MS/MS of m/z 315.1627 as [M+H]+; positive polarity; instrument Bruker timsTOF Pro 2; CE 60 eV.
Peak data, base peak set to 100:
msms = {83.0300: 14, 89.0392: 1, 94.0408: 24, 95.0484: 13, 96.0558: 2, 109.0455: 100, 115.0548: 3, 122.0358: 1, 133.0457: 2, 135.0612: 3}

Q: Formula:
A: C17H19FN4O
Q: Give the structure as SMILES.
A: Nc1nccnc1C(=O)NCC1(c2ccc(F)cc2)CCCC1
